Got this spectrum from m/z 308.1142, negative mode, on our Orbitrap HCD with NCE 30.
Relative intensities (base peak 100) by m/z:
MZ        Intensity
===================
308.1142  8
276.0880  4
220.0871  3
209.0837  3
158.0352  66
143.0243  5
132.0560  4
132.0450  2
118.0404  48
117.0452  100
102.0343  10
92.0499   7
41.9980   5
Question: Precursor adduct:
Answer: [M-H]-
Question: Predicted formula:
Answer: C16H15N5O2
Question: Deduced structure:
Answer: c1ccc2nn(CC(=O)NN=Cc3ccccc3OC)nc2c1
